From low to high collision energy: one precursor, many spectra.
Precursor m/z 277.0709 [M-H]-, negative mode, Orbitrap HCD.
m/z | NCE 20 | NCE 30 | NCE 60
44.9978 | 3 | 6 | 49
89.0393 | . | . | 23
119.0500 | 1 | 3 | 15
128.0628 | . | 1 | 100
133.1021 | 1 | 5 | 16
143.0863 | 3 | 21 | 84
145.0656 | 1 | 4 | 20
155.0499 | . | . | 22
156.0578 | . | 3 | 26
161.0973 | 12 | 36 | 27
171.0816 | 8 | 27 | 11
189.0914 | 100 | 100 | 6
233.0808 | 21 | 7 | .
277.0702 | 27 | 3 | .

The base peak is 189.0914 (C12H13O2-) when the collision energy is low and 128.0628 (C10H8-) when it is high.
For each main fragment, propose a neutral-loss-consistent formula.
233.0808 C13H13O4-, 189.0914 C12H13O2-, 171.0816 C12H11O-, 161.0973 C11H13O-, 156.0578 C11H8O-, 155.0499 C11H7O-, 145.0656 C10H9O-, 143.0863 C11H11-
Formula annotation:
C14H14O6
To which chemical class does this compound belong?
Lipids and lipid-like molecules > Prenol lipids
Predicted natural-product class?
Terpenoids / Monoterpenoids / Iridoids monoterpenoids
Candidate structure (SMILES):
CCC1C(=O)OC23C=CC4C(C(=O)O)=COC(OC12)C43
Identified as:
beta-Dihydroplumericinic acid
